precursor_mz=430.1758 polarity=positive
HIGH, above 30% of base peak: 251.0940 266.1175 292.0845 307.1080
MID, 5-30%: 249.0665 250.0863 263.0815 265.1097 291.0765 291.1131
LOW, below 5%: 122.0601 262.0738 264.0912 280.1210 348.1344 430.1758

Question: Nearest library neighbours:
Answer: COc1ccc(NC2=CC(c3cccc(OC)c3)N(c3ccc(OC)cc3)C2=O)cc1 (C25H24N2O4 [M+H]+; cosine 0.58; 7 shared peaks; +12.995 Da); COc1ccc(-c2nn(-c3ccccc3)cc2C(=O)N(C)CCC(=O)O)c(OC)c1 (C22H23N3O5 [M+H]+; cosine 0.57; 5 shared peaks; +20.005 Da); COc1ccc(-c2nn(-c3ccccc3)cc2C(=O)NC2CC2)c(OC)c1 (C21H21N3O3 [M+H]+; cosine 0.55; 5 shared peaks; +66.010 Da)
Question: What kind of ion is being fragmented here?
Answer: [M+H]+
Question: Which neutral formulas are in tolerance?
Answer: C25H23N3O4 (-0.8 ppm), C19H37Cl2NOS2 (-2.0 ppm), C11H28F4N7O2PS (-3.2 ppm); 79 CHNOPSFCl formulas within 5 ppm
Question: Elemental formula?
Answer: C25H23N3O4
Question: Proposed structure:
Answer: COc1ccc(-c2cc(C(=O)NN=C(C)c3ccc(C)o3)c3ccccc3n2)c(OC)c1
Question: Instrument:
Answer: Orbitrap ID-X
Question: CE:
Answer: NCE 45
